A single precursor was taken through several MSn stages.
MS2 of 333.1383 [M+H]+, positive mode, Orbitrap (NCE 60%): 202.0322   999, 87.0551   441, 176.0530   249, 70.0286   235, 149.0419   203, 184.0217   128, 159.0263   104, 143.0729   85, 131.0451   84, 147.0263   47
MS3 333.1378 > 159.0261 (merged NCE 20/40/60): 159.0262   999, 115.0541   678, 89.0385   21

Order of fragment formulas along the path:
C16H21N4O2S+ -(C6H14N4O2)-> C10H7S+
What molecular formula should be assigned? C16H20N4O2S. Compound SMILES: CN(C)C(CNC(=O)N1CCNC1=O)c1csc2ccccc12.
